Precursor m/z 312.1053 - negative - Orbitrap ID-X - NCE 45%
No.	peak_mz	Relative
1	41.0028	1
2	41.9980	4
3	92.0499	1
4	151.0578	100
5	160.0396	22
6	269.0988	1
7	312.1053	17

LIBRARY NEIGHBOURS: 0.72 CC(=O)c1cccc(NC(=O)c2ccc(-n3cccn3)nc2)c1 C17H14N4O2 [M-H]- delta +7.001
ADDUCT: [M-H]-
CANDIDATE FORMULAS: C10H23N3O4S2 (-1.3 ppm), C18H19NO2S (-3.4 ppm), C15H21Cl2N3 (+4.2 ppm); 24 CHNOPSFCl formulas within 5 ppm
FORMULA: C18H19NO2S
FRAGMENTS: 160.0396 C9H6NO2-; 151.0578 C9H11S-; 41.9980 CNO-
DIAGNOSTIC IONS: 41.9980 = cyanate
SMILES: CC(=O)c1cccc(NC(=O)c2csc3c2CCC(C)C3)c1
